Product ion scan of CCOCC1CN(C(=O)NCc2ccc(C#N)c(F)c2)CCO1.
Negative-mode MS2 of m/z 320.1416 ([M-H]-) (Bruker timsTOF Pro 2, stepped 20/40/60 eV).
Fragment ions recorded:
- tall: 120.0247 175.0306
- medium: 100.0194 320.1421
- short: 147.0356
Collision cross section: 180.5
